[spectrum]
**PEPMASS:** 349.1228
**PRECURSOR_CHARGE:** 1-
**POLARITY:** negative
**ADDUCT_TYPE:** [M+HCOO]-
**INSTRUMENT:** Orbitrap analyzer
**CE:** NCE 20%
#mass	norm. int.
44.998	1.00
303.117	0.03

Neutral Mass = 304.1245
Candidate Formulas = C16H20N2O2S (+0.2 ppm), C9H20N8S2 (-2.1 ppm), C12H23ClF2O4 (-2.3 ppm), C11H21ClN6S (+3.0 ppm), C11H20F4N2OS (+4.4 ppm); 21 CHNOPSFCl formulas within 5 ppm
Formula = C16H20N2O2S
Smiles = O=C(NCc1cc2ccccc2s1)NC1CCCC(O)C1
